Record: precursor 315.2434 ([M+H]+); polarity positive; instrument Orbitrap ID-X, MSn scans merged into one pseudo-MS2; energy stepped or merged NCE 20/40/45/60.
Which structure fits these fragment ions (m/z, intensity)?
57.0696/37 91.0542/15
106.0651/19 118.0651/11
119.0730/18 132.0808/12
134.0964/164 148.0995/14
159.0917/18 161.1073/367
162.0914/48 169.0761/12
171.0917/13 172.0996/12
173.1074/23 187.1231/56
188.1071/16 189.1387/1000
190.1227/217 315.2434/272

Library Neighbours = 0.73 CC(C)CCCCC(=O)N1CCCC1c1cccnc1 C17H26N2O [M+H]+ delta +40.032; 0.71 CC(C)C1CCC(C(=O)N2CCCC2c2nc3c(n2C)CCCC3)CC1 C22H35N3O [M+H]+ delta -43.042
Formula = C20H30N2O
Fragments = 189.1387 C12H17N2+, 187.1231 C12H15N2+, 161.1073 C10H13N2+, 57.0696 C4H9+
Smiles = CCCC(CCC)C(=O)Nc1c2c(nc3c1CCC3)CCCC2
Name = N-{1H,2H,3H,5H,6H,7H,8H-CYCLOPENTA[B]QUINOLIN-9-YL}-2-PROPYLPENTANAMIDE
